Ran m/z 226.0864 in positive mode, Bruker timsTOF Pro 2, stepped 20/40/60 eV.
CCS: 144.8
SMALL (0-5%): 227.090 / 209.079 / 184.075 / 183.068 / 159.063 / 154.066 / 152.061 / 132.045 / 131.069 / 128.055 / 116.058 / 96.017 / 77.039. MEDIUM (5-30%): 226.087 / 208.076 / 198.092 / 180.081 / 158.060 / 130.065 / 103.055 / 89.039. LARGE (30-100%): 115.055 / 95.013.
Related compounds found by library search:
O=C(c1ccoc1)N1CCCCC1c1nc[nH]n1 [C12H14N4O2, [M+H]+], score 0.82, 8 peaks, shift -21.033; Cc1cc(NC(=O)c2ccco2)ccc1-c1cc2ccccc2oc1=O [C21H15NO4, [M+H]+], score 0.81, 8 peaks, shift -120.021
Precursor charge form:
[M+H-NH3]+
What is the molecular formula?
C14H14N2O2
Determine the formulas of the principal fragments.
158.060 C10H8NO+; 115.055 C9H7+; 95.013 C5H3O2+
Ring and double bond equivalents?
9
Annotation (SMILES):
NC1CCN(C(=O)c2ccco2)c2ccccc21
